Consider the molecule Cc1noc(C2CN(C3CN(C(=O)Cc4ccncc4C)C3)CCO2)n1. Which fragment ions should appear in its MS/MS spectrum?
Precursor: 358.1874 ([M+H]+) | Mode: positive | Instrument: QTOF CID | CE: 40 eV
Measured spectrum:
big peaks (30-100%)	134.0611 [C8H8NO+]
mid-size peaks (5-30%)	107.0740 [C7H9N+] / 163.0880 [C9H11N2O+] / 182.0931 [C8H12N3O2+] / 208.1087 [C10H14N3O2+] / 106.0660 [C7H8N+] / 167.0823 [C8H11N2O2+]
small peaks (0-5%)	111.0562 [C5H7N2O+] / 358.1878 [C18H24N5O3+] / 98.0607 [C5H8NO+] / 124.0776 [C7H10NO+] / 83.0246 [C3H3N2O+] / 196.1091 [C9H14N3O2+] / 274.1556 [C15H20N3O2+]
